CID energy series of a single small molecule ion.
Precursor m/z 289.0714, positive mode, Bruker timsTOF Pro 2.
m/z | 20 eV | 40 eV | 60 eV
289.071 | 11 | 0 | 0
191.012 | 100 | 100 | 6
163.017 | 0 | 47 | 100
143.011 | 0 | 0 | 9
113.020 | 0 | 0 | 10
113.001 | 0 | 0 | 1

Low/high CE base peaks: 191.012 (C8H3F4O+) / 163.017 (C7H3F4+).
Which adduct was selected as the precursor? [M+H]+
Annotated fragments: 191.012 C8H3F4O+; 163.017 C7H3F4+
Based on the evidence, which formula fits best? C11H8F4N4O
What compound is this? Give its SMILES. Cc1nc(NC(=O)c2ccc(F)cc2C(F)(F)F)n[nH]1
